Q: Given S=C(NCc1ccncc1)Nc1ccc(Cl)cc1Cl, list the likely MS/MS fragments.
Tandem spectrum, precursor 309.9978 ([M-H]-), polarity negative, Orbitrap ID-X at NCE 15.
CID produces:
big peaks [above 30% of base peak]: 149.0180; 159.9728
mid-size peaks [5-30%]: 309.9989; 276.0108; 274.0219
